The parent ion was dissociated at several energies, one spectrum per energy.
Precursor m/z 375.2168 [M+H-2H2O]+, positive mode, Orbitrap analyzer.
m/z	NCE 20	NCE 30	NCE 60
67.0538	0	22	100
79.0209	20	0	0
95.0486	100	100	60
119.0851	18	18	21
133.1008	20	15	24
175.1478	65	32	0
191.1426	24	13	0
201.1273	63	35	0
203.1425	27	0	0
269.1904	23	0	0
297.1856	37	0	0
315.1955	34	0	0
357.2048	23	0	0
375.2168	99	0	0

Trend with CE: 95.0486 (C6H7O+) dominant early, 67.0538 (C5H7+) dominant late.
1. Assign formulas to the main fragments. 357.2048 C22H29O4+; 315.1955 C20H27O3+; 297.1856 C20H25O2+; 203.1425 C14H19O+; 201.1273 C14H17O+; 191.1426 C13H19O+; 133.1008 C10H13+; 119.0851 C9H11+
2. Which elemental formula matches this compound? C22H34O7
3. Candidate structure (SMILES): OC12C(=O)CC(C)(C=C)OC1(C)C(O)C(OC(C)=O)C1C(C)(C)CCC(O)C12C
4. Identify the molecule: Isoforskolin
